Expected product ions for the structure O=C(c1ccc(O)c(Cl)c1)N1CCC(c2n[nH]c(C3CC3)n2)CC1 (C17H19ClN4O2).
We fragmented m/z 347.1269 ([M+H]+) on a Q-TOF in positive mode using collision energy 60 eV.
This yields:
tall (30-100%)	99.0006,126.9953,154.9916
medium (5-30%)	72.9854,136.0884,176.1189,191.1297,193.1450
short (0-5%)	91.0192,110.0723,148.0877,150.1036,164.1190
Ion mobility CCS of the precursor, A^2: 182.0
